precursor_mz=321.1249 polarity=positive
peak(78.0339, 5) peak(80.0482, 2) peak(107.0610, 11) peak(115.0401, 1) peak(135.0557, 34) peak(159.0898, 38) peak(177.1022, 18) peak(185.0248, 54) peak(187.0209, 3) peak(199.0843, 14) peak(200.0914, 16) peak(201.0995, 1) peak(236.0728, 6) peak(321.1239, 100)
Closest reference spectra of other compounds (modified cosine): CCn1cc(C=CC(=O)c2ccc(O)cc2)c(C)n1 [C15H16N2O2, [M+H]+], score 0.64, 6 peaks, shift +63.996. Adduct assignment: [M+Na]+. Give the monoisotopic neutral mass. 298.1351. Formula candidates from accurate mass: C14H22N2O3S (+1.9 ppm), C13H27ClO3S (-4.2 ppm), C11H26N2O3S2 (-9.4 ppm); 31 CHNOPSFCl formulas within 10 ppm. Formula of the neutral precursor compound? C14H22N2O3S. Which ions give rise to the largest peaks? 200.0914 C10H13N2NaO+, 199.0843 C10H12N2NaO+, 185.0248 C6H10NaO3S+, 177.1022 C10H13N2O+, 159.0898 C8H12N2Na+, 135.0557 C7H7N2O+, 107.0610 C6H7N2+, 78.0339 C5H4N+. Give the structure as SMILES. CC(C)CS(=O)(=O)CC(=O)n1ccccc1=NC(C)C. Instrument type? Bruker timsTOF Pro 2. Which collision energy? stepped 20/40/60 eV. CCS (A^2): 177.1.
